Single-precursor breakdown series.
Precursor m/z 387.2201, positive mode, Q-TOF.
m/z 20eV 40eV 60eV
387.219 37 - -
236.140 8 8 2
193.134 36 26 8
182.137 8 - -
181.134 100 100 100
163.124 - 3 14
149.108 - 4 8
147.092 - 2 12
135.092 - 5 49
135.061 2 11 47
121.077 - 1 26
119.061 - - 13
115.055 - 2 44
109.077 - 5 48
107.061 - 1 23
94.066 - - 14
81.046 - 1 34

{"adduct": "[M+H]+", "fragments": "163.124 C7H16FN2O+, 147.092 C9H11N2+, 135.061 C9H8F+, 119.061 C7H7N2+", "formula": "C21H27FN4O2", "smiles": "CCn1nccc1C1OCCCC1CNC(=O)NC1c2ccccc2CC1F"}
